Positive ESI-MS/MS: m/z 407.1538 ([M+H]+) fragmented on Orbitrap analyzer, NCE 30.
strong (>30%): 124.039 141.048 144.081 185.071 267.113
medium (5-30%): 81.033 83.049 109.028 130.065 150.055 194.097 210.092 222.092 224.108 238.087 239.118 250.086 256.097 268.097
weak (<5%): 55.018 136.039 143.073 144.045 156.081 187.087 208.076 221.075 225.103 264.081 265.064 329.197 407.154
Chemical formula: C22H22N4O2S. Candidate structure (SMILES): Cc1cc(C)nc(SCc2ccc(C(=O)NCCc3c[nH]c4ccccc34)o2)n1.
